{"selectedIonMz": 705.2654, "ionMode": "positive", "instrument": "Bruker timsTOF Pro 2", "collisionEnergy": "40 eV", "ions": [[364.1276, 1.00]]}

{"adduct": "[2M+Na]+", "neutral_mass": "341.1376", "formula": "C18H19N3O4", "fragments": "364.1276 C18H19N3NaO4+"}
